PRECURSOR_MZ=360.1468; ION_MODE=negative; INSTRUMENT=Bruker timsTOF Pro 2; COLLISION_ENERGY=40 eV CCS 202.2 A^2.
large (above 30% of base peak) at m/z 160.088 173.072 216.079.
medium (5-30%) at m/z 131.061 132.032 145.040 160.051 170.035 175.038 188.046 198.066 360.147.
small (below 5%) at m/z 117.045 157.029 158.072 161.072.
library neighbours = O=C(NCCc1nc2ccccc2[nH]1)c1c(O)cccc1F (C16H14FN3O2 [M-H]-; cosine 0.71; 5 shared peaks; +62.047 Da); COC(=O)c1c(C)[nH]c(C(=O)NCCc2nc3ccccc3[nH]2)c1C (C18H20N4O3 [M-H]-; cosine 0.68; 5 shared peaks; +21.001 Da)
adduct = [M-H]-
formula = C20H19N5O2
fragments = 216.079 C11H10N3O2-; 173.072 C10H9N2O-; 160.088 C9H10N3-
rdbe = 14
smiles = Cc1ccc2[nH]c(CNC(=O)c3ccc4c(c3)[nH]c(=O)n4C3CC3)nc2c1
name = 1-cyclopropyl-N-[(5-methyl-1H-1,3-benzodiazol-2-yl)methyl]-2-oxo-2,3-dihydro-1H-1,3-benzodiazole-5-carboxamide
